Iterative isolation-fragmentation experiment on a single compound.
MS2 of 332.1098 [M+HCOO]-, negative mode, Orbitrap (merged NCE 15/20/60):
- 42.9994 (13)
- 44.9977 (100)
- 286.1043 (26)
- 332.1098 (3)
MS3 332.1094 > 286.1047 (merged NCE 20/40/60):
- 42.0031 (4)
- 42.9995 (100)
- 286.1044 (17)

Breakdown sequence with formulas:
C19H15BNO4- -(CH2O2)-> C18H13BNO2-
formula	C18H14BNO2
smiles	OB(O)c1ccc(-n2c3ccccc3c3ccccc32)cc1
